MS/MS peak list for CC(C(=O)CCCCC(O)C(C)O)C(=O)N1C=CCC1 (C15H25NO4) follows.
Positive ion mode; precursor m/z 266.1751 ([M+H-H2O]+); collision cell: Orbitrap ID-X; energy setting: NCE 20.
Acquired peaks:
mz <- c(70.0650, 95.0855, 96.0443, 123.0804, 141.0911, 152.0707, 180.1022, 197.1174, 222.1492, 230.1542, 248.1647, 266.1752)
intensity <- c(100, 9, 16, 8, 9, 7, 10, 9, 5, 5, 47, 65)
annotation <- c("C4H8N+", "C7H11+", "C5H6NO+", "C8H11O+", "C8H13O2+", "C8H10NO2+", "C10H14NO2+", "C11H17O3+", "C13H20NO2+", "C15H20NO+", "C15H22NO2+", "C15H24NO3+")
